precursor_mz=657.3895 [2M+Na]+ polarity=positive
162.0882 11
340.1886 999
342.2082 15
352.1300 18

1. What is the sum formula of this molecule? C19H27NO3
2. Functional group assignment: amide; benzene ring
3. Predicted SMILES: CC(C)Oc1ccccc1CC(=O)N1CCCOC2CCCC21
4. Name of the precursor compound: 1-{octahydro-2H-cyclopenta[b][1,4]oxazepin-5-yl}-2-[2-(propan-2-yloxy)phenyl]ethan-1-one
5. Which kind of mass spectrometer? Bruker timsTOF Pro 2
6. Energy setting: stepped 20/40/60 eV
7. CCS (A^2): 252.2
